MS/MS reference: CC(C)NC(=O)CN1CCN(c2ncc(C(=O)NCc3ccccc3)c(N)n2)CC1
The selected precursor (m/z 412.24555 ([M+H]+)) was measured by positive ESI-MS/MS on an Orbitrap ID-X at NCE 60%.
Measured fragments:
> 30 % at m/z 163.06130, 91.05387, 225.13495, 305.17309, 218.10405, 270.13563, 182.09249.
5–30 % at m/z 189.07708, 296.15136, 124.08659, 181.07198, 82.06470, 165.07691, 253.10845, 252.12482, 95.02366.
